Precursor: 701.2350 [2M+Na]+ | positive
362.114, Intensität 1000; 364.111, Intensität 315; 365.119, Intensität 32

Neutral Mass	339.1237
Formula	C17H22ClNO4
Instrument	Bruker timsTOF Pro 2
Collision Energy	40 eV
Ccs	272.0
